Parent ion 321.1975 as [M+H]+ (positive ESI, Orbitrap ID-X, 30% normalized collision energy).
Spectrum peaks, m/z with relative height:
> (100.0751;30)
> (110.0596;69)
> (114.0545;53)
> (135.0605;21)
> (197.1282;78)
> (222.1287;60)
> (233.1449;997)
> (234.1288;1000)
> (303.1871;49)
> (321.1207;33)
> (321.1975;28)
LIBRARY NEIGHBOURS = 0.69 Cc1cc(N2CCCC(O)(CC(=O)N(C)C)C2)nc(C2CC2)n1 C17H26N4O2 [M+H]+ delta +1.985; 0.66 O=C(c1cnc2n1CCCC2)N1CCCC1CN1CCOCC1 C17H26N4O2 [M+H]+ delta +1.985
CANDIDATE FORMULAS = C18H25FN2O2 (+0.7 ppm), C19H29O2P (-0.9 ppm), C20H29ClO (-1.5 ppm), C15H26F2N2O3 (-2.9 ppm), C21H24N2O (+4.2 ppm); 10 CHNOPSFCl formulas within 5 ppm
FORMULA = C18H25FN2O2
GROUPS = amide; lactam; benzene ring; aryl fluoride
SMILES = CC(C)C(=O)NCC(Cc1cccc(F)c1)N1CCCCC1=O
